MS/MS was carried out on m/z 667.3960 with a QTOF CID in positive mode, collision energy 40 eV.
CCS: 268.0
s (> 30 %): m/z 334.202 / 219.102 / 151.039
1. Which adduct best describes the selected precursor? [2M+H]+
2. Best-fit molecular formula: C19H27NO4
3. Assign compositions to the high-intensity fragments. 334.202 C19H28NO4+, 219.102 C13H15O3+, 151.039 C8H7O3+
4. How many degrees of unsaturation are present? 7
5. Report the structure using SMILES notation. COc1cc(C(=O)N2CCC(OC)CC2)ccc1OC1CCCC1
